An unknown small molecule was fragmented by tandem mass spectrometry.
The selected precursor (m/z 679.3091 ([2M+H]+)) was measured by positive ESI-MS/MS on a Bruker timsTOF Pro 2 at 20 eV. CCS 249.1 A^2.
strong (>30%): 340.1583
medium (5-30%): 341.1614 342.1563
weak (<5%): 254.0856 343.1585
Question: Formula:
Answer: C17H25NO4S
Question: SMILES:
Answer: CCc1ccc(C(=O)N2CCOCC2(C)CC)cc1S(C)(=O)=O
